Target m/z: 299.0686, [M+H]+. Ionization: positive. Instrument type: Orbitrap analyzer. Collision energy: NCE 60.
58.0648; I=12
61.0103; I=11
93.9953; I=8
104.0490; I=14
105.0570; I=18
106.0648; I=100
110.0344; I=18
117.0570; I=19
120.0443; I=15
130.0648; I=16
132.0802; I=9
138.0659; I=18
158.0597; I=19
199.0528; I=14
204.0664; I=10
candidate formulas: C9H12F2N2O7 (+0.2 ppm), C10H16FO7P (-1.5 ppm), C12H14N2O5S (-3.4 ppm), C9H16Cl2N4O3 (+4.6 ppm), C16H14N2S2 (+5.0 ppm); 33 CHNOPSFCl formulas within 5 ppm
formula: C12H14N2O5S
fragments: 158.0597 C10H8NO+; 117.0570 C8H7N+; 106.0648 C7H8N+
smiles: c1(S(=O)(=O)NC)ccc(N2CC(C(=O)O)CC2=O)cc1
